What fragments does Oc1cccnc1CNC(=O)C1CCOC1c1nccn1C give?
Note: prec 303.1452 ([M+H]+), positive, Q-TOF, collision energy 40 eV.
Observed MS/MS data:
(80.050 7)
(83.061 10)
(97.029 21)
(107.061 12)
(108.045 79)
(109.042 22)
(111.056 35)
(120.068 10)
(121.076 16)
(122.084 31)
(123.092 48)
(133.077 30)
(135.092 50)
(149.071 14)
(151.051 8)
(151.087 12)
(153.103 100)
(161.072 18)
(178.098 10)
(179.082 83)
CCS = 171.1
